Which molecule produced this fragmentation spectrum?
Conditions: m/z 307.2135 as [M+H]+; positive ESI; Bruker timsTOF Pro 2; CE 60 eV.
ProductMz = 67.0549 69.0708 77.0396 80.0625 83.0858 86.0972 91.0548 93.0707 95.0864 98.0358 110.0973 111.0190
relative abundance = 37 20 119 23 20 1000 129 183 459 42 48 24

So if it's [M+H]+, the molecule itself is 307.2135 - 1.0073 = 306.2062 Da.
Formula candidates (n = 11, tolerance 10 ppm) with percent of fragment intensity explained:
C9H26N10S -0.1 ppm, 85%
C13H27FN4O3 -1.6 ppm, 99%
C16H26N4O2 +2.1 ppm, 100%
C9H23FN10O +7.2 ppm, 99%
Most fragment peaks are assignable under C16H26N4O2, so it is kept (+2.1 ppm, RDBE 6).
Reading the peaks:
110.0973 C7H12N+, loss of C9H15N3O2
98.0358 C3H4N3O+, loss of C13H23NO
95.0864 C7H11+, loss of C9H16N4O2
93.0707 C7H9+, loss of C9H18N4O2
91.0548 C7H7+, loss of C9H20N4O2
86.0972 C5H12N+, loss of C11H15N3O2
77.0396 C6H5+, loss of C10H22N4O2
67.0549 C5H7+, loss of C11H20N4O2
Likely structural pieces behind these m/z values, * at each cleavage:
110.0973 *NCC1(*)CCCCC1
95.0864 *CC1(*)CCCCC1
93.0707 *CC1(*)CCCCC1
86.0972 *N1CCCCC1
Compound: Cc1nc(C(=O)NCC2(N3CCCCC3)CCCCC2)no1; Formula: C16H26N4O2
